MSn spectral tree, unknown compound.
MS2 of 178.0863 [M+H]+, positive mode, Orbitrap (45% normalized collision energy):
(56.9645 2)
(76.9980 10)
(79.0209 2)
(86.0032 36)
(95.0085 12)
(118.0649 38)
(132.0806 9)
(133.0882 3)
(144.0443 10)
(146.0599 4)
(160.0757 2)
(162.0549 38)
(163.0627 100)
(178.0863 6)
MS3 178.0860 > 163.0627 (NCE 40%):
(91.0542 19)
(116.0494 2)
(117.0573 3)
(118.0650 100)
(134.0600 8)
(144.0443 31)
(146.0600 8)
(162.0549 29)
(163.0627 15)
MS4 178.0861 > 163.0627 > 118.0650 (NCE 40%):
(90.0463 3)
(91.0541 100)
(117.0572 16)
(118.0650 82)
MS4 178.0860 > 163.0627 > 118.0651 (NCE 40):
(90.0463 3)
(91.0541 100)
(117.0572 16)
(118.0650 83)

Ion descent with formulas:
C10H12NO2+ -(CH3)-> C9H9NO2+ -(CHO2)-> C8H8N+
C10H12NO2+ -(CH3)-> C9H9NO2+ -(CHO2)-> C8H8N+
Formula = C10H11NO2
Smiles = CN1CCc2cc(C(=O)O)ccc21
